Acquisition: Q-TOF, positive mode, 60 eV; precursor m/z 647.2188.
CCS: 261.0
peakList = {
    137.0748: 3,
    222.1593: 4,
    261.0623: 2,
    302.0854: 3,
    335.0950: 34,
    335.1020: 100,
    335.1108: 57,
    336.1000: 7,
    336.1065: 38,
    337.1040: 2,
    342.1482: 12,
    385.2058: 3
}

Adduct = [2M+Na]+
Neutral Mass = 312.1144
Formula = C14H20N2O4S
Rdbe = 6
Smiles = COC(=O)Nc1ccc(S(=O)(=O)N2CCC(C)CC2)cc1
